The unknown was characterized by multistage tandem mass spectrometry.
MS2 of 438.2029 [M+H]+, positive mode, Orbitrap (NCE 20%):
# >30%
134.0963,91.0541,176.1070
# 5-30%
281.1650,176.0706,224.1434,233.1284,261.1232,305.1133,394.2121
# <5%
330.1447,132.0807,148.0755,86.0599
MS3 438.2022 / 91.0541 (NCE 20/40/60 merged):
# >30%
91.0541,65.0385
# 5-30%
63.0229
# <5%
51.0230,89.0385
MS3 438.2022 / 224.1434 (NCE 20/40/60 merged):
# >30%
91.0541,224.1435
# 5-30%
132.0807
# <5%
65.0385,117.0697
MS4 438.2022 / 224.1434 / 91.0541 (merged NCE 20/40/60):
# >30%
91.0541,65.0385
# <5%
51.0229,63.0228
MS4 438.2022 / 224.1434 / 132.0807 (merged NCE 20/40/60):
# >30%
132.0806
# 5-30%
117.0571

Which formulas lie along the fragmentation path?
C24H28N3O5+, minus C17H21N3O5 gives C7H7+
1. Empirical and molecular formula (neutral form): C24H27N3O5
2. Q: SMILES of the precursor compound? O=C(NCC(=O)N1CCc2ccccc2C1)C1CC(O)CN1C(=O)OCc1ccccc1
